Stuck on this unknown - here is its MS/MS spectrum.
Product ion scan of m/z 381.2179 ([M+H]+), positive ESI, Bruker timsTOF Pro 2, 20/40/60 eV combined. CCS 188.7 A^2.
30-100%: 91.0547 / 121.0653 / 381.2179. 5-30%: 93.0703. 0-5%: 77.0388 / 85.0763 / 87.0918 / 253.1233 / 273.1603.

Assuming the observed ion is [M+H]+, M is 381.2179 - 1.0073 = 380.2106 Da.
53 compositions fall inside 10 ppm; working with C23H28N2O3 (+1.7 ppm; RDBE 11).
Fragment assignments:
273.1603 C16H21N2O2+, loss of C7H8O
121.0653 C8H9O+, loss of C15H20N2O2
93.0703 C7H9+, loss of C16H20N2O3
91.0547 C7H7+, loss of C16H22N2O3; benzyl/tropylium
Observed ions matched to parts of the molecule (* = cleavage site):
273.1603 *CN1CCN(C(=O)CC2CCOc3ccccc32)CC1
121.0653 *Cc1ccccc1OC
93.0703 *Cc1ccccc1*
91.0547 *Cc1ccccc1*
The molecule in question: 2-(3,4-dihydro-2H-1-benzopyran-4-yl)-1-{4-[(2-methoxyphenyl)methyl]piperazin-1-yl}ethan-1-one (C23H28N2O3), SMILES COc1ccccc1CN1CCN(C(=O)CC2CCOc3ccccc32)CC1.
